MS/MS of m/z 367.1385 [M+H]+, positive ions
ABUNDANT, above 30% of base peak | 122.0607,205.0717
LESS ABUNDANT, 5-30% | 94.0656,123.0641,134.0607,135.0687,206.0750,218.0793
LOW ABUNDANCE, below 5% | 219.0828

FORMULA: C17H17F3N4O2
PRECURSOR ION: C17H18F3N4O2+
SMILES: c1c(C)ccc(NCc2cc(-c3cnn(C)c3)no2)c1OCC(F)(F)F
NAME: 4-methyl-N-{[3-(1-methyl-1H-pyrazol-4-yl)-1,2-oxazol-5-yl]methyl}-2-(2,2,2-trifluoroethoxy)aniline
INSTRUMENT: Bruker timsTOF Pro 2
COLLISION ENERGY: 40 eV
CCS: 188.5
